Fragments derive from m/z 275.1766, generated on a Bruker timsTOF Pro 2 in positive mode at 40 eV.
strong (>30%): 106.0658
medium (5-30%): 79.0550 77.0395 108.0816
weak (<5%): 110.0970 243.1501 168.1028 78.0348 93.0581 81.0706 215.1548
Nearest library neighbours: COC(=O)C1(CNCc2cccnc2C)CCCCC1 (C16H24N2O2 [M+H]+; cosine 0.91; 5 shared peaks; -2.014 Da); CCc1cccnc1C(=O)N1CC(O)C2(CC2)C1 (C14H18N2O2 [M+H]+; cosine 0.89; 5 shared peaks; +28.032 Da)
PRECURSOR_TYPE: [M+H]+
Molecular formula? C16H22N2O2
Determine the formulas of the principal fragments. 110.0970 C7H12N+; 108.0816 C7H10N+; 106.0658 C7H8N+; 79.0550 C6H7+; 77.0395 C6H5+
Q: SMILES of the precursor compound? COC(=O)C12CCCC1CN(Cc1cccnc1C)C2
